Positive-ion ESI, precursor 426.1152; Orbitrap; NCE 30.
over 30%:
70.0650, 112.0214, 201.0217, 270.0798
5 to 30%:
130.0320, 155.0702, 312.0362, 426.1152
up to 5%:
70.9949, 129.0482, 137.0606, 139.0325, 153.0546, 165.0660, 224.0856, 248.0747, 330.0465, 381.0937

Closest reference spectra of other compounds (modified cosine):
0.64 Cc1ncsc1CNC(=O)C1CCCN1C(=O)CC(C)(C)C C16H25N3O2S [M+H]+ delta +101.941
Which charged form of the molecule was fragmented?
[M+H]+
Formula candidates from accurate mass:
C18H23N3O5S2 (0.0 ppm), C14H20FN3O11 (-0.6 ppm), C12H21F5N5O2PS (+1.3 ppm), C13H24ClN7O3S2 (+2.0 ppm), C18H21ClFN5O2S (-2.2 ppm); 109 CHNOPSFCl formulas within 5 ppm
Composition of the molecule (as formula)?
C18H23N3O5S2
Annotated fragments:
270.0798 C12H16NO4S+, 201.0217 C8H9O4S+, 70.0650 C4H8N+
Molecular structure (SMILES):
C(NC(=O)C1CCCN1S(=O)(=O)c1ccc(OC)c(OC)c1)c1csc(C)n1
Which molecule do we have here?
1-[(3,4-DIMETHOXYPHENYL)SULFONYL]-N-[(2-METHYL-1,3-THIAZOL-4-YL)METHYL]PROLINAMIDE
